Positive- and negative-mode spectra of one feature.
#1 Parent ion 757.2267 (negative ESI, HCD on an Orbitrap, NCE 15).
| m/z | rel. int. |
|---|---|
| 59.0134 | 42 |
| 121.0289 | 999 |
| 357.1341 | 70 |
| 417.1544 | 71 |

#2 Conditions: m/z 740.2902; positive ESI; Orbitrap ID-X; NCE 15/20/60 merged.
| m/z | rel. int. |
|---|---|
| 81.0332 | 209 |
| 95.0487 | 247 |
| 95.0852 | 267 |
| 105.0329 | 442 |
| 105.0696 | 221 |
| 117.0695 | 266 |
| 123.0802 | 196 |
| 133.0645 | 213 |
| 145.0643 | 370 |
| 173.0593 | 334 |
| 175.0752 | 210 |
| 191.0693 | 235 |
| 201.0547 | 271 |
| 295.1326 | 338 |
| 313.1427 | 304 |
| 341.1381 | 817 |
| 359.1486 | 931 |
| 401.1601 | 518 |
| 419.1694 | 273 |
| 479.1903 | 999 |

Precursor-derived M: 722.2573 from 757.2267 as [M+Cl]-, 722.2564 from 740.2902 as [M+NH4]+.
FORMULA: C38H42O14
FRAGMENTS: from the [M+Cl]- precursor, 121.0289 C7H5O2-, 59.0134 C2H3O2-
CLASS: Organic acids and derivatives > Carboxylic acids and derivatives
SMILES: C=C1C(OC(=O)c2ccccc2)C(O)C(=O)C(C)(C)C2OC2C(C)C(=O)C2(OC(C)=O)C(C1OC(=O)c1ccccc1)C(OC(C)=O)C(C)(O)C2O
NAME: Kansuinine B
REPORTED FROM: Euphorbia kansui
